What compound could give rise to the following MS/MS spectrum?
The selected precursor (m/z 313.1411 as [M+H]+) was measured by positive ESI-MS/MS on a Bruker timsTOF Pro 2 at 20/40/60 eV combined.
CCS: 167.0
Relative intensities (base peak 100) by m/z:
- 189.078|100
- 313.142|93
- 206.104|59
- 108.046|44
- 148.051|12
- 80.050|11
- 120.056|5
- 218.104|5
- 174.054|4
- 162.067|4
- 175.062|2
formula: C15H16N6O2
groups: amide, phenol, pyridine, pyrazole
name: N-[(6-hydroxypyridin-3-yl)methyl]-1,1'-dimethyl-1H,1'H-[3,4'-bipyrazole]-4-carboxamide
smiles: Cn1cc(-c2nn(C)cc2C(=O)NCc2ccc(O)nc2)cn1
